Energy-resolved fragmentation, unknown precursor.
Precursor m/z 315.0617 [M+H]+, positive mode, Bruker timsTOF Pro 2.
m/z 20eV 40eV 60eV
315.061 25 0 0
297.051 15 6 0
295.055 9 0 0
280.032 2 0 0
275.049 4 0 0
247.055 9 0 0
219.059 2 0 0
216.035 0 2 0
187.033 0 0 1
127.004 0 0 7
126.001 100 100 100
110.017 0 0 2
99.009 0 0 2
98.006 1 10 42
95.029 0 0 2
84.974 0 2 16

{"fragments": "297.051 C13H11F2N2O2S+; 126.001 C5H4NOS+; 98.006 C4H4NS+", "formula": "C13H12F2N2O3S", "smiles": "COc1ccc(NC(=O)c2csc(C)n2)cc1OC(F)F", "name": "N-[3-(difluoromethoxy)-4-methoxyphenyl]-2-methyl-1,3-thiazole-4-carboxamide"}
